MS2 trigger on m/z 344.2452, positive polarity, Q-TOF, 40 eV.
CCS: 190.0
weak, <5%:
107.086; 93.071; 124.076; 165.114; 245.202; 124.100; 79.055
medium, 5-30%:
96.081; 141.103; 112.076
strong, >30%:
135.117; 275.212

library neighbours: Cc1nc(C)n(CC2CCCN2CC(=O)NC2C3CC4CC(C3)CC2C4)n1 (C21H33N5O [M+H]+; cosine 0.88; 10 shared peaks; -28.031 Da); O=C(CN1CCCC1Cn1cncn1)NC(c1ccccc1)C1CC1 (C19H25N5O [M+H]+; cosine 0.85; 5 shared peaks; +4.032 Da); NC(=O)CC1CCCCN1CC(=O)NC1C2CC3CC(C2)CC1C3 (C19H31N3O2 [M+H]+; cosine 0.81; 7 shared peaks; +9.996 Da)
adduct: [M+H]+
neutral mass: 343.2372
formula: C19H29N5O
smiles: O=C(CN1CCCC1Cn1ccnn1)NC1C2CC3CC(C2)CC1C3
